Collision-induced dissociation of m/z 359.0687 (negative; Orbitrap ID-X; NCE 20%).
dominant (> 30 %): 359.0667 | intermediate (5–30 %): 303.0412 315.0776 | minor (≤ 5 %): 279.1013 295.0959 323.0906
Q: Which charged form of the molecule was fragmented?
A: [M-H]-
Q: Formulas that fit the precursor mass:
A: C19H17ClO5 (-1.3 ppm), C14H17ClF4O4 (+2.3 ppm), C19H18FO2PS (+2.9 ppm), C13H22Cl2O7 (+4.8 ppm); 73 CHNOPSFCl formulas within 5 ppm
Q: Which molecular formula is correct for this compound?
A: C19H17ClO5
Q: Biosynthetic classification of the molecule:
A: Polyketides; Aromatic polyketides
Q: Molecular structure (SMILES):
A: CC=C(C)c1cc(O)c(C)c2c1Oc1cc(O)c(Cl)c(C)c1C(=O)O2
Q: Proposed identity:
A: 2-Chlorounguinol
Q: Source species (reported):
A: Aspergillus unguis
